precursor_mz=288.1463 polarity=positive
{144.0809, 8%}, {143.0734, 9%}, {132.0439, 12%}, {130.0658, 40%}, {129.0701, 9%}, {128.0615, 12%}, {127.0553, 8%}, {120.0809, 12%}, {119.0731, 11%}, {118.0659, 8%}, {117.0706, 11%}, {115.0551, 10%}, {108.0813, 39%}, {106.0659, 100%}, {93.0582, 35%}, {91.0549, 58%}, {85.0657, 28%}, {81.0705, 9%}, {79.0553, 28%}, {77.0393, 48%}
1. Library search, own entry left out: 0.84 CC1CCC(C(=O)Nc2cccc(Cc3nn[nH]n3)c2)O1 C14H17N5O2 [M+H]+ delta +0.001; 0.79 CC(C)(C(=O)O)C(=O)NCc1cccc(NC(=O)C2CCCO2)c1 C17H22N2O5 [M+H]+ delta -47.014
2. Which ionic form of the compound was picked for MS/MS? [M+H]+
3. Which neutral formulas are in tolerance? C14H17N5O2 (+2.8 ppm), C12H22N3O3P (-3.0 ppm), C9H23FN3O4P (-7.0 ppm), C11H23F2NO3S (+8.2 ppm); 19 CHNOPSFCl formulas within 10 ppm
4. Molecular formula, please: C14H17N5O2
5. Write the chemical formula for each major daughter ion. 130.0658 C9H8N+, 108.0813 C7H10N+, 106.0659 C7H8N+, 93.0582 C6H7N+, 91.0549 C7H7+, 85.0657 C5H9O+, 79.0553 C6H7+, 77.0393 C6H5+
6. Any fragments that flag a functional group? 91.0549 = benzyl/tropylium; 77.0393 = phenyl
7. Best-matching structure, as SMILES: c1(NC(=O)C2CCCCO2)cccc(Cc2nn[nH]n2)c1
8. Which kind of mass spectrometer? Bruker timsTOF Pro 2
9. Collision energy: 60 eV
10. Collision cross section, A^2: 169.8
